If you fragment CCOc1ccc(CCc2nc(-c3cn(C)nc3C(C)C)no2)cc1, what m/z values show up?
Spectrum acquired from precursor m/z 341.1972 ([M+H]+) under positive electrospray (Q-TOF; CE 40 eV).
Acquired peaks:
77.040; 3
107.050; 100
120.057; 2
121.066; 10
123.067; 25
124.051; 5
134.072; 2
135.081; 65
148.087; 7
150.102; 21
163.098; 2
164.070; 12
165.114; 7
166.098; 7
206.117; 45
271.120; 8
299.151; 4
341.198; 8
